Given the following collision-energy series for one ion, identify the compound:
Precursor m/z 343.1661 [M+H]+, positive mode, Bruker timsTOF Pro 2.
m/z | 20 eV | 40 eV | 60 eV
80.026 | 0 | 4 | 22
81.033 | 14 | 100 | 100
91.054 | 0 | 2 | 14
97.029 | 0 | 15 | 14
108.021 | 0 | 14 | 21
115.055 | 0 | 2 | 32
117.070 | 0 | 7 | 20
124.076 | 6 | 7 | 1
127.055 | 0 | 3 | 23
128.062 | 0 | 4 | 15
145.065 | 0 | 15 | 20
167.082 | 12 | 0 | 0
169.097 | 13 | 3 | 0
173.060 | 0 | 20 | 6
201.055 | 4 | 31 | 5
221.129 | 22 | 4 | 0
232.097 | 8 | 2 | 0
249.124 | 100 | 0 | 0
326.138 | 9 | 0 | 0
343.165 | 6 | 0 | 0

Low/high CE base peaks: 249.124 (C13H17N2O3+) / 81.033 (C5H5O+).
1. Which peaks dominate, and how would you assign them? 249.124 C13H17N2O3+, 221.129 C12H17N2O2+, 201.055 C12H9O3+, 173.060 C11H9O2+, 169.097 C8H13N2O2+, 167.082 C8H11N2O2+, 145.065 C10H9O+, 128.062 C10H8+
2. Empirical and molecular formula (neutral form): C19H22N2O4
3. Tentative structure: CC1CCC(C(N)=O)CN1C(=O)c1ccc(COc2ccccc2)o1
4. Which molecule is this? 6-methyl-1-[5-(phenoxymethyl)furan-2-carbonyl]piperidine-3-carboxamide
